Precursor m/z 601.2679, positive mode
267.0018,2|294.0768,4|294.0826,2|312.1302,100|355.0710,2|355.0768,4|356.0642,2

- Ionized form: [2M+Na]+
- Anyone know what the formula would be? C13H18F3N3O
- Can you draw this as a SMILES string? Cc1cnn(CC2CCCCN2C(=O)CC(F)(F)F)c1
- MS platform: Bruker timsTOF Pro 2
- CE: 40 eV
- CCS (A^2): 229.9
